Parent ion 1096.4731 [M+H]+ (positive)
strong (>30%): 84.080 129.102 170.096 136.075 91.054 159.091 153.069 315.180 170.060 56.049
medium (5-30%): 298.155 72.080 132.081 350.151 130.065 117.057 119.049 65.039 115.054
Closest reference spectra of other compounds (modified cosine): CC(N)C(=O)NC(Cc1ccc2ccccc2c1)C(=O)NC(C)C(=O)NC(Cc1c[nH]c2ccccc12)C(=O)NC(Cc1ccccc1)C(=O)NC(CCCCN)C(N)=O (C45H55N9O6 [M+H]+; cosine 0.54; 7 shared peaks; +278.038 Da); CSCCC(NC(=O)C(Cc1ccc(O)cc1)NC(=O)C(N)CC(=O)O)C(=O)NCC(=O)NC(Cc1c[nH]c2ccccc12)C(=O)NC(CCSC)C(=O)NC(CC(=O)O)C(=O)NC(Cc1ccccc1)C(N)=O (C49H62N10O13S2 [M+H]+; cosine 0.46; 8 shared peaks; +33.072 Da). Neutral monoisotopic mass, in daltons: 1095.4670. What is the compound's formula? C54H69N11O10S2. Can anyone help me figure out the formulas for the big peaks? 170.096 C12H12N+; 136.075 C8H10NO+; 91.054 C7H7+. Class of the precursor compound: Amino acids, peptides, and analogues. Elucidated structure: CC(C)C1NC(=O)C(CCCCN)NC(=O)C(Cc2c[nH]c3ccccc23)NC(=O)C(Cc2ccc(O)cc2)NC(=O)C(NC(=O)C(N)Cc2ccc3ccccc3c2)CSSCC(C(=O)NC(C(N)=O)C(C)O)NC1=O. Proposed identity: Lanreotide. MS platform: Orbitrap ID-X, MSn scans merged into one pseudo-MS2. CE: stepped or merged NCE 20/30/40/60.
